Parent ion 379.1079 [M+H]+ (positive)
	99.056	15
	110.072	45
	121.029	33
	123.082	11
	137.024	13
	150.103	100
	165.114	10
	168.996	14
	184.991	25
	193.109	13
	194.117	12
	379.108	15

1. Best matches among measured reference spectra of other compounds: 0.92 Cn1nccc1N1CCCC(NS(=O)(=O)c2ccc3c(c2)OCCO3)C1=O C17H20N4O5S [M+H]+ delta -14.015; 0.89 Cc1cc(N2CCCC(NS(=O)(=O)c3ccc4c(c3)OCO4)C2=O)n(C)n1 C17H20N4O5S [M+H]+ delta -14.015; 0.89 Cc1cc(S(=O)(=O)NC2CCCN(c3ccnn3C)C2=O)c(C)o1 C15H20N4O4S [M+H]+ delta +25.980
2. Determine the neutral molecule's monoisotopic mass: 378.0998
3. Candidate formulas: C17H14N8OS (-1.3 ppm), C16H18N4O5S (+2.2 ppm), C15H21Cl2FN4O2 (-5.1 ppm), C15H23ClF4O2S (-9.8 ppm); 156 CHNOPSFCl formulas within 10 ppm
4. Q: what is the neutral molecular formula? C16H18N4O5S
5. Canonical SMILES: c1(S(=O)(=O)NC2CCCN(c3ccnn3C)C2=O)ccc2c(c1)OCO2
6. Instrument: Bruker timsTOF Pro 2
7. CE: 40 eV
8. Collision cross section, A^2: 186.7
